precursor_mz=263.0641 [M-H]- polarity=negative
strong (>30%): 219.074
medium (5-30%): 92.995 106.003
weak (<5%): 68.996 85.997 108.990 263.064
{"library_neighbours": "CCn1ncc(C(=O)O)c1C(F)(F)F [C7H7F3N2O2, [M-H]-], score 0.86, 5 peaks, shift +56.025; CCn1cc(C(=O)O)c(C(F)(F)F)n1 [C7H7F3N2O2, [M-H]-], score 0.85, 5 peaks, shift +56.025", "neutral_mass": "264.0722", "candidate_formulas": "C13H10F2N2O2 (+1.3 ppm), C15H14ClFO (-1.3 ppm), C8H13F5N2S (-2.2 ppm), C10H11F3N2O3 (-3.0 ppm); 15 CHNOPSFCl formulas within 5 ppm", "formula": "C10H11F3N2O3", "fragments": "219.074 C9H10F3N2O-", "smiles": "O=C(O)c1cnn(C2CCCOC2)c1C(F)(F)F", "name": "1-(oxan-3-yl)-5-(trifluoromethyl)-1H-pyrazole-4-carboxylic acid", "instrument": "Orbitrap ID-X", "collision_energy": "stepped or merged NCE 15/20/60"}
